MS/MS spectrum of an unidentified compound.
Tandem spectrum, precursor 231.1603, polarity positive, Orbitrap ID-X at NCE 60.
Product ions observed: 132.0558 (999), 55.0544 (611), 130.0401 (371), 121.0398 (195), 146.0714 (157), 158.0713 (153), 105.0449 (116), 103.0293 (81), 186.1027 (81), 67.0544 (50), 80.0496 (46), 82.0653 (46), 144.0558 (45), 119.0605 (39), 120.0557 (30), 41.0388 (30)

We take [M+H]+, so the intact neutral weighs 231.1603 - 1.0073 = 230.1530 Da.
Nothing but C13H18N4 fits inside 5 ppm (-0.5 ppm off, RDBE 7).
Consistent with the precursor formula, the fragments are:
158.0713 C9H8N3+, loss of C4H11N
146.0714 C8H8N3+, loss of C5H11N
132.0558 C7H6N3+, loss of C6H13N
130.0401 C7H4N3+, loss of C6H15N
105.0449 C6H5N2+, loss of C7H14N2
103.0293 C6H3N2+, loss of C7H16N2
55.0544 C4H7+, loss of C9H12N4
Putative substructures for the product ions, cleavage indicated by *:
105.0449 *c1ccc(C#N)nc1
103.0293 *c1ccc(C#N)nc1
The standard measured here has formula C13H18N4 and structure c1(N2CCC(CCN)CC2)ccc(C#N)nc1.
